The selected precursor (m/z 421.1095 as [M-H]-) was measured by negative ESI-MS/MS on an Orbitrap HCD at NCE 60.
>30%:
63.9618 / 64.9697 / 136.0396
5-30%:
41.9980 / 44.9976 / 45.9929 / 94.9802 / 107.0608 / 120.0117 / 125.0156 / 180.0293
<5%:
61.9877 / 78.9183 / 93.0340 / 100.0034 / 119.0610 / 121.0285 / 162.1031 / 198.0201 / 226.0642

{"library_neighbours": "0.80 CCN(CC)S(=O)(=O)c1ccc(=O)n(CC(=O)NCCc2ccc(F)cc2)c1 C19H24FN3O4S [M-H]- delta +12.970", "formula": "C19H23ClN4O3S", "diagnostic_ions": "41.9980 = cyanate", "groups": "amide, sulfonamide, benzene ring, pyridine, piperazine, aryl chloride", "smiles": "C1CN(S(=O)(=O)CCNC(=O)Cc2ccccc2Cl)CCN1c1ccccn1"}
